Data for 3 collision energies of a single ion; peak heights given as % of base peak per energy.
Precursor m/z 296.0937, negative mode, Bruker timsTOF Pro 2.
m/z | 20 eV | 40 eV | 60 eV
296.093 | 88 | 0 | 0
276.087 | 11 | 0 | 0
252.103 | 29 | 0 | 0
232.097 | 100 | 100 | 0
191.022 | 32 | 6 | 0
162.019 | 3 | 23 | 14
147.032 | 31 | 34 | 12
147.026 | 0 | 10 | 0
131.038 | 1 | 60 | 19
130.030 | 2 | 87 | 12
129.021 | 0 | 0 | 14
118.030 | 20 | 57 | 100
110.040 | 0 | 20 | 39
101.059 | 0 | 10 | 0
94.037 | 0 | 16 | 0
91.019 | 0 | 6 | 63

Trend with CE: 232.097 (C13H14NO3-) dominant early, 118.030 (C7H4NO-) dominant late.
adduct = [M-H]-
formula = C14H16FNO5
smiles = O=C(COC1CCOCC1)Nc1ccc(C(=O)O)cc1F
